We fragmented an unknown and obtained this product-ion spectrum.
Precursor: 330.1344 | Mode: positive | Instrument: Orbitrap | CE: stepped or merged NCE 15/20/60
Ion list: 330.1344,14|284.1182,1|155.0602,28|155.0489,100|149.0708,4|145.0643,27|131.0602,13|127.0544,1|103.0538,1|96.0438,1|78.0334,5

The [M+H]+ assignment implies a neutral mass of 330.1344 - 1.0073 = 329.1271 Da.
20 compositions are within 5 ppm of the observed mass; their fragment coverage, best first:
C19H15N5O -1.6 ppm, 100%
C9H24N5O4PS -4.7 ppm, 87%
C18H19NO5 +2.4 ppm, 75%
Result: C19H15N5O explains the most MS/MS signal at -1.6 ppm, RDBE 15.
Which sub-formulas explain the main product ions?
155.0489 C11H7O+, loss of C8H9N5
78.0334 C5H4N+, loss of C14H12N4O
Hence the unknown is O=C(NCc1cn(-c2cccnc2)nn1)c1cccc2ccccc12, corresponding to C19H15N5O.
